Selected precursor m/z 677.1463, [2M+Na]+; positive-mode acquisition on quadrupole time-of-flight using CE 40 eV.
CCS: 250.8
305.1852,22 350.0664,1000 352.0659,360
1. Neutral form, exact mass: 327.0775
2. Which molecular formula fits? C17H14ClN3O2
3. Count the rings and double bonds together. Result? 12
4. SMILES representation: N#Cc1cccc(C(=O)NCCNC(=O)c2ccccc2Cl)c1
